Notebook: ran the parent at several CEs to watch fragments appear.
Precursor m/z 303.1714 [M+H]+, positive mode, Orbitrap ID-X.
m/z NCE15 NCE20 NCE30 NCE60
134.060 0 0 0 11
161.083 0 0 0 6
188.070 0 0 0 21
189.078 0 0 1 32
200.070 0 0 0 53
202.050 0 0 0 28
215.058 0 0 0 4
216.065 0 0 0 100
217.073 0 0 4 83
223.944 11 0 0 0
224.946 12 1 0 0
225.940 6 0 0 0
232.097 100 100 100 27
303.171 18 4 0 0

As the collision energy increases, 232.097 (C13H14NO3+) gives way to 216.065 (C12H10NO3+) as the dominant ion.
Q: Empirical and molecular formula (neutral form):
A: C17H22N2O3
Q: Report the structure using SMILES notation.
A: COc1ccc(OC)c2c(=O)c(CN3CCCC3)c(C)[nH]c12
